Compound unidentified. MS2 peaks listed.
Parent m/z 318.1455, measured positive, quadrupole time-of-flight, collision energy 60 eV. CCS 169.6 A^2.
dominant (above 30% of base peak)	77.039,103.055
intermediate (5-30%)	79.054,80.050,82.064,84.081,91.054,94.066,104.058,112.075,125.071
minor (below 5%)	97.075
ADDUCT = [M+H]+
FORMULA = C16H19N3O4
SMILES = O=C(C(O)Cc1ccccc1)N1CCC(c2n[nH]c(=O)o2)CC1
